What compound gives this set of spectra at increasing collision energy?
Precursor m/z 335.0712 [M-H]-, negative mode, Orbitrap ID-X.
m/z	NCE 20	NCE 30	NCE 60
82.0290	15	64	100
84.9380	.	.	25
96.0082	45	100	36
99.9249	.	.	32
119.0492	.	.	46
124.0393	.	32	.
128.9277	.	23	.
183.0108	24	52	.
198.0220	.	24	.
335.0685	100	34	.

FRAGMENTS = 198.0220 C8H8NO3S-; 183.0108 C8H7O3S-; 124.0393 C6H6NO2-; 96.0082 C4H2NO2-
FORMULA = C15H16N2O5S
SMILES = c1c(C(C)=O)cccc1S(=O)(=O)N1CC(N2C(=O)CCC2=O)C1
